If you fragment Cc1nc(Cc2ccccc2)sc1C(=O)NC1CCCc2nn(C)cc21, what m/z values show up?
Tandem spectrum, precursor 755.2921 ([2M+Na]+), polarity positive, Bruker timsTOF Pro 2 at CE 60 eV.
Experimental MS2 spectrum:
135.0925,100
255.0583,23
157.0729,11
108.0802,8
Ion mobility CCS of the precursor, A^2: 258.2
